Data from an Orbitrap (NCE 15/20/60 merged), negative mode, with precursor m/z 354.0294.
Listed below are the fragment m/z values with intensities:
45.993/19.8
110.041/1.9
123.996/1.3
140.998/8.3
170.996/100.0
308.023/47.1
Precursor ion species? [M+HCOO]-
Formula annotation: C13H9ClFN3O3
What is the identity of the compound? DTHIB
Candidate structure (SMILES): O=C(Nc1ccc(F)cc1)Nc1ccc(Cl)c([N+](=O)[O-])c1
